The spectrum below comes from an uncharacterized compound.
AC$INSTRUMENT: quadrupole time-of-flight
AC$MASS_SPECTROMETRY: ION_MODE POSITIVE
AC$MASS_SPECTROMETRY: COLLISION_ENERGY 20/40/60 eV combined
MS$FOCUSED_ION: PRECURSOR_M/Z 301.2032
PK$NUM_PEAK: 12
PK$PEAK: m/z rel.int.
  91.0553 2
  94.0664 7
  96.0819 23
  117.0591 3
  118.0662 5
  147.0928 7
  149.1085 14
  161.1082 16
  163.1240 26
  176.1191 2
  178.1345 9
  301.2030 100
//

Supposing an [M+H]+ ion, M works out to 301.2032 - 1.0073 = 300.1959 Da.
Accurate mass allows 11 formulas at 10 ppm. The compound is C17H24N4O (+3.0 ppm, 8 rings plus double bonds).
Identify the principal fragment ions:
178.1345 C10H16N3+, loss of C7H9NO
163.1240 C10H15N2+, loss of C7H10N2O
161.1082 C10H13N2+, loss of C7H12N2O
149.1085 C9H13N2+, loss of C8H12N2O
96.0819 C6H10N+, loss of C11H15N3O
Which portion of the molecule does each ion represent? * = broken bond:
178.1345 *N1CCc2ccnc(N(C)C)c2C1
163.1240 *CCc1ccnc(N(C)C)c1C*
161.1082 *CCc1ccnc(N(C)C)c1C*
96.0819 *C12CCC1CNC2
Answer: C17H24N4O, CN(C)c1nccc2c1CN(C(=O)C13CCC1CNC3)CC2
